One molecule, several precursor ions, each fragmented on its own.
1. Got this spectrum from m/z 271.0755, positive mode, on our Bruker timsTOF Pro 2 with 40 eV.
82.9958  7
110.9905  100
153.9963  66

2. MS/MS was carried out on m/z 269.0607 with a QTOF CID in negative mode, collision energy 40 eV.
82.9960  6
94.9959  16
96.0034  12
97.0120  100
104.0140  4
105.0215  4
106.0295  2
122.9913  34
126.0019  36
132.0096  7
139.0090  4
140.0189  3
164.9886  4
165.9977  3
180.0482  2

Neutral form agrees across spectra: 270.0682 from 271.0755 as [M+H]+; 270.0680 from 269.0607 as [M-H]-.
1. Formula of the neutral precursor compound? C11H14N2O4S
2. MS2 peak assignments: from the [M+H]+ precursor, 153.9963 C6H4NO2S+, 110.9905 C5H3OS+, 82.9958 C4H3S+
3. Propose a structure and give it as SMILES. CCCN(CC(=O)O)C(=O)c1ccc(C(N)=O)s1
